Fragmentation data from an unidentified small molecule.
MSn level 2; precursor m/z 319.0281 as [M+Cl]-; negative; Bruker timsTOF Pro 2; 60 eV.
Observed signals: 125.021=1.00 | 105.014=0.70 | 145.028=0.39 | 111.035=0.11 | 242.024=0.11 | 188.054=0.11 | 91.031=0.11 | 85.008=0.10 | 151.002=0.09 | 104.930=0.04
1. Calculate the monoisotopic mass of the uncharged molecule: 284.0573
2. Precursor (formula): C13H8ClF4N2O-
3. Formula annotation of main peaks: 125.021 C7H3F2-, 111.035 C5H4FN2-, 105.014 C7H2F-
4. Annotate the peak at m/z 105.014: C7H2F-
5. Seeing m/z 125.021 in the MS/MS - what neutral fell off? C6H5ClF2N2O
6. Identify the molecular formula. C13H8F4N2O
7. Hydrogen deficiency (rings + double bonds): 9
8. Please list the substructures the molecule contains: amide, benzene ring, pyridine, aryl fluoride
9. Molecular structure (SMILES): Fc1cc(CC(=O)Nc2ccncc2F)c(F)cc1F
